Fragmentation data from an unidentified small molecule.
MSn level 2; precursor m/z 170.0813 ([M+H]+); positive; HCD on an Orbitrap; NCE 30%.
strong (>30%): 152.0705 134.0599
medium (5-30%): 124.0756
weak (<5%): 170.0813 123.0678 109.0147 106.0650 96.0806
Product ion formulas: 152.0705 C8H10NO2+, 134.0599 C8H8NO+, 124.0756 C7H10NO+. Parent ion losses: H2O (water) to 152.0705, H4O2 (two waters) to 134.0599. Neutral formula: C8H11NO3. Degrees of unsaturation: 4. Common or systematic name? pyridoxine. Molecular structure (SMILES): Cc1ncc(CO)c(CO)c1O. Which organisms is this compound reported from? Homo sapiens, Escherichia coli.
